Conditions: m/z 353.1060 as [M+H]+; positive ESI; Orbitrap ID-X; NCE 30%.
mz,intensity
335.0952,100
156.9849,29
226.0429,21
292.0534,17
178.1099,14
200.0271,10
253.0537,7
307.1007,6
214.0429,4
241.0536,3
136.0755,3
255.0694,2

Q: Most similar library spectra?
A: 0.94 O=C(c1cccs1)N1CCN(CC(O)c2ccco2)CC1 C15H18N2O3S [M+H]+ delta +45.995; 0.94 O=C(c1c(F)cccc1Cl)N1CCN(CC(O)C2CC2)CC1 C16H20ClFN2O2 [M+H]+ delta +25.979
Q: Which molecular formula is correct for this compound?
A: C17H18ClFN2O3
Q: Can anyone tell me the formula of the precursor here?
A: C17H19ClFN2O3+
Q: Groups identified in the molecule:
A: amide; alcohol; tertiary amine; benzene ring; piperazine; furan; aryl fluoride
Q: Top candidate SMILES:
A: O=C(c1c(F)cccc1Cl)N1CCN(CC(O)c2ccco2)CC1
